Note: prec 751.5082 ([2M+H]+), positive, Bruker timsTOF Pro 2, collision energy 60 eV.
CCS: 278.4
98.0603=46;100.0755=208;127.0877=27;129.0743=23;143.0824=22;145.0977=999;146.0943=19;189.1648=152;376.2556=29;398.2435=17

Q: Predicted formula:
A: C21H33N3O3
Q: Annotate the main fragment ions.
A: 189.1648 C14H21+; 145.0977 C6H13N2O2+; 100.0755 C5H10NO+
Q: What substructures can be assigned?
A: amide; alcohol; urea; benzene ring; piperidine
Q: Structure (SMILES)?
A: Cc1cc(C(C)(C)C)cc(C)c1CCNC(=O)N1CCC(O)(C(N)=O)CC1
Q: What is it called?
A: N1-[2-(4-tert-butyl-2,6-dimethylphenyl)ethyl]-4-hydroxypiperidine-1,4-dicarboxamide
